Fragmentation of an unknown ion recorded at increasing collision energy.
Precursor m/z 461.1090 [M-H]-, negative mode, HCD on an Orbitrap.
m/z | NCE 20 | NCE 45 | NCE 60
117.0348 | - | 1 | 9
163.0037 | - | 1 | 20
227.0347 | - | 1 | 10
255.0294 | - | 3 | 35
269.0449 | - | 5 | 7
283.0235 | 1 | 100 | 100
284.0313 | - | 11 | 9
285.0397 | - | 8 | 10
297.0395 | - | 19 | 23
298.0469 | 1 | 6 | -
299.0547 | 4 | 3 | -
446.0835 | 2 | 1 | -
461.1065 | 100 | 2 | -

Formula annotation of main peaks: 297.0395 C16H9O6-; 285.0397 C15H9O6-; 284.0313 C15H8O6-; 283.0235 C15H7O6-; 255.0294 C14H7O5-. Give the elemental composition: C22H22O11. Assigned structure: COc1c(OC2OC(CO)C(O)C(O)C2O)cc2oc(-c3ccc(O)cc3)cc(=O)c2c1O. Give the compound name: Homoplantaginin. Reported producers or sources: Salvia rosmarinus, Scutellaria albida, Salvia officinalis and others.
